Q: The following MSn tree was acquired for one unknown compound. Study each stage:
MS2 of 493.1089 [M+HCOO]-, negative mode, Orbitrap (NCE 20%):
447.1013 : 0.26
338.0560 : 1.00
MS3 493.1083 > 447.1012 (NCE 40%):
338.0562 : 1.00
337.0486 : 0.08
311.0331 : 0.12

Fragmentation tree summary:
C25H19ClFN4O4- -(CH2O2)-> C24H17ClFN4O2-
FORMULA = C24H18ClFN4O2
CLASS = Organoheterocyclic compounds > Diazanaphthalenes > Benzodiazines
NAME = Allitinib
SMILES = C=CC(=O)Nc1ccc2ncnc(Nc3ccc(OCc4cccc(F)c4)c(Cl)c3)c2c1
